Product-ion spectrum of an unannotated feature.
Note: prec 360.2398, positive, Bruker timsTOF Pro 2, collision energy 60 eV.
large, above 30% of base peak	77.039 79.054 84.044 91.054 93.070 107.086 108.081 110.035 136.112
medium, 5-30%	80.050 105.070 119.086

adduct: [M+H]+
formula: C19H29N5O2
groups: amide; piperidine
smiles: N1(C(=O)c2n[nH]nc2C)CCC2(CCCC2NC(=O)CC2CC2C)CC1
